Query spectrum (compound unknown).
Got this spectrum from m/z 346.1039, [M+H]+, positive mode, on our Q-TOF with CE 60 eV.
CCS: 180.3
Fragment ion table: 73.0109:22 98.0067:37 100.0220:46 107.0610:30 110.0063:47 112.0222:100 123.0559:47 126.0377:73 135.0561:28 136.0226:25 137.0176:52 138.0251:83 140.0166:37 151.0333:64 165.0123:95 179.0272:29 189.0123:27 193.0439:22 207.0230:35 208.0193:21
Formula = C14H17F2N3O3S
Smiles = Cc1nc(-c2c(C)noc2C)sc1C(=O)NC(CO)CC(F)F
